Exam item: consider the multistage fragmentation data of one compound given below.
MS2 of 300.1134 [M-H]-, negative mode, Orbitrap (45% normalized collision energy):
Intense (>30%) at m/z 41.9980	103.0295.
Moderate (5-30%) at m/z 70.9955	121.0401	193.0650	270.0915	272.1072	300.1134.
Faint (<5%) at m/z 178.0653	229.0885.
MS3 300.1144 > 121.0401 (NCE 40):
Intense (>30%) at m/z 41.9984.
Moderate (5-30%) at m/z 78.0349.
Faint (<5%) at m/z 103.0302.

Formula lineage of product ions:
C19H14N3O- -(C13H9N)-> C6H5N2O-
Provide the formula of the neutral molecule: C19H15N3O
Please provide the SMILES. O=C(NN=Cc1ccc2c3c(cccc13)CC2)c1cccnc1
